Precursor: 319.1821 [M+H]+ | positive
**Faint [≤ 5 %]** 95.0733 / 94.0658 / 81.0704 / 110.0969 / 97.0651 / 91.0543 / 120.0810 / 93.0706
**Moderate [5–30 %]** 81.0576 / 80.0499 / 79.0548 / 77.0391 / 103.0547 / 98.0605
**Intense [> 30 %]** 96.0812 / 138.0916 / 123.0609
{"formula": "C18H23FN2O2", "precursor_ion": "C18H24FN2O2+", "fragments": "138.0916 C8H12NO+; 123.0609 C8H8F+; 96.0812 C6H10N+; 81.0576 C5H7N+; 80.0499 C5H6N+", "smiles": "Cc1noc(C)c1C(C)(C)NC(=O)CC(C)c1ccc(F)cc1", "instrument": "Bruker timsTOF Pro 2", "collision_energy": "40 eV", "ccs": "171.2"}
